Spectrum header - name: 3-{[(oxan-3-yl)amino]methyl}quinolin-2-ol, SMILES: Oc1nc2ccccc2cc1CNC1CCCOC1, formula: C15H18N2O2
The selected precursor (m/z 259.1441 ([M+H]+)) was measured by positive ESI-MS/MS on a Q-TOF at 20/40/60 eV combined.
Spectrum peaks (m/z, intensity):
-----
77.039	0.061 C6H5+
103.055	0.150
115.055	0.085
128.050	0.066 C9H6N+
130.066	0.548 C9H8N+
158.061	1.000 C10H8NO+
259.145	0.205 C15H19N2O2+
-----
